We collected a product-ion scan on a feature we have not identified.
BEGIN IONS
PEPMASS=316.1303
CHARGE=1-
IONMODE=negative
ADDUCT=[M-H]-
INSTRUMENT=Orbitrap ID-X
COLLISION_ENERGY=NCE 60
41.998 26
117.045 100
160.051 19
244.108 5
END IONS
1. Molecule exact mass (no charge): 317.1376
2. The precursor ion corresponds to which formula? C16H18N3O4-
3. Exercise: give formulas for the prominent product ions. 244.108 C13H14N3O2-, 160.051 C8H6N3O-, 117.045 C7H5N2-, 41.998 CNO-
4. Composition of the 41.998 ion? CNO-
5. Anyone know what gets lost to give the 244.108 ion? C3H4O2
6. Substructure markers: 41.998 = cyanate
7. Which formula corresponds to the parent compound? C16H19N3O4
8. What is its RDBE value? 9
9. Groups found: carboxylic acid, amide, benzene ring, pyrazole
10. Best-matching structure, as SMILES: c1c(C(=O)N(CCC(=O)O)CC2CCCO2)ccc2[nH]ncc12
11. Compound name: 3-[1-(1H-indazol-5-yl)-N-[(oxolan-2-yl)methyl]formamido]propanoic acid
